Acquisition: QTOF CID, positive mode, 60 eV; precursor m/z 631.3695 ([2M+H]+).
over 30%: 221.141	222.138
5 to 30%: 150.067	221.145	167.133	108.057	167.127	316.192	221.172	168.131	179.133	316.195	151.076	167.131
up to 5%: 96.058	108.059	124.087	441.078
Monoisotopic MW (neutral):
315.1808
What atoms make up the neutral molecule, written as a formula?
C15H21N7O
What's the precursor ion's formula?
C30H43N14O2+
Can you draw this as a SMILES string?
CC(C)c1nnc2n1CCN(C(=O)CCNc1ncccn1)C2
